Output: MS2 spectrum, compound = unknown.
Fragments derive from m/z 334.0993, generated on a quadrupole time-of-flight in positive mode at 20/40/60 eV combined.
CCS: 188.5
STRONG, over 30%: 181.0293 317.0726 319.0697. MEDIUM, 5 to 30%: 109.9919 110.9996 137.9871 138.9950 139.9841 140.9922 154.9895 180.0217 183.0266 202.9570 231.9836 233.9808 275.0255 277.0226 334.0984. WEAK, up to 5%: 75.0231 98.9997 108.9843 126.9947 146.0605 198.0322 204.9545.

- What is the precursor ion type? [M+H]+
- So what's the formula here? C13H20ClN3O3S
- Top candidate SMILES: CC(C)N(C)S(=O)(=O)c1ccc(Cl)c(C(=O)NCCN)c1
